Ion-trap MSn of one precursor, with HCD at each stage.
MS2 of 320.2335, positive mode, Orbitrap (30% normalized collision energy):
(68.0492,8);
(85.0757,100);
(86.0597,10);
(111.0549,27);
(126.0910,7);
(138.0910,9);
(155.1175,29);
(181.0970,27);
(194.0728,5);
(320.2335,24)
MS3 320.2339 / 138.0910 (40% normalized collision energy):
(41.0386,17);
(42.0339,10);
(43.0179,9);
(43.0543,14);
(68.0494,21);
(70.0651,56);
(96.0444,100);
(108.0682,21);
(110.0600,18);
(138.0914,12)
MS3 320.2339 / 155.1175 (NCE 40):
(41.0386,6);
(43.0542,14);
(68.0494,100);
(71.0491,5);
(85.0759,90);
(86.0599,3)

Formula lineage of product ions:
C18H30N3O2+, minus C10H18N2O gives C8H12NO+
C18H30N3O2+, minus C10H15NO gives C8H15N2O+
In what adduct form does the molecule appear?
[M+H]+
Empirical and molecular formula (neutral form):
C18H29N3O2
Identify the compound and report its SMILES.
CCCc1nc(C)c(CNC(=O)NC2CC2C2CCCCC2)o1
